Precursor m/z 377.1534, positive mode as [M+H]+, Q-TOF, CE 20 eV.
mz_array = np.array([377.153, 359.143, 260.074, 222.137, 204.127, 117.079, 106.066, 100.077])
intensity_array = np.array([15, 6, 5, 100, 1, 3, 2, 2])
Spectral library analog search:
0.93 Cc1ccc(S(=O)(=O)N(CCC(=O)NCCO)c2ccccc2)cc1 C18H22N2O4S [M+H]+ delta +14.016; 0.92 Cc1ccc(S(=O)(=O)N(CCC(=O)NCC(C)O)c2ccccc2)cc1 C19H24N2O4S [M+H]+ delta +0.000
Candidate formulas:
C19H24N2O4S (+1.2 ppm), C12H21FN8O3S (+5.3 ppm), C11H20F4N6O4 (-5.6 ppm); 109 CHNOPSFCl formulas within 10 ppm
Provide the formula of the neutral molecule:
C19H24N2O4S
Key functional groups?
amide, alcohol, aniline nitrogen, sulfonamide, benzene ring
Proposed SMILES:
Cc1ccc(S(=O)(=O)N(CCC(=O)NCCCO)c2ccccc2)cc1
